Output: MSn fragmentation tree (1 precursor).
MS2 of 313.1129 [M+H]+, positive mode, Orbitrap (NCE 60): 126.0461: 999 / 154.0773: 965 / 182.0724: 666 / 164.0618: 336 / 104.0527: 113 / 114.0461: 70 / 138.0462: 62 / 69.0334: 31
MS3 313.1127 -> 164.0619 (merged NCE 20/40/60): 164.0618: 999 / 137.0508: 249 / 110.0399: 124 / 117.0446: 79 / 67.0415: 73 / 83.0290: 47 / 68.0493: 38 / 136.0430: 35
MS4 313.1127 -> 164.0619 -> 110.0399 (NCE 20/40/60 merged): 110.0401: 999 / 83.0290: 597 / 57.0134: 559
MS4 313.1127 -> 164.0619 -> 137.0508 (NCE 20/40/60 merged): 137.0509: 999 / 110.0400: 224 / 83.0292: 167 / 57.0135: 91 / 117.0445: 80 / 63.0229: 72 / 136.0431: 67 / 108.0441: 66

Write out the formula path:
C13H18FN4O2S+ -(C5H11NO2S)-> C8H7FN3+ -(C2H2N2)-> C6H5FN+
C13H18FN4O2S+ -(C5H11NO2S)-> C8H7FN3+ -(CHN)-> C7H6FN2+
Question: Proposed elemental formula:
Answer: C13H17FN4O2S
Question: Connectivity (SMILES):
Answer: O=C(C1CN(c2ncc(F)cn2)CCO1)N1CCSCC1
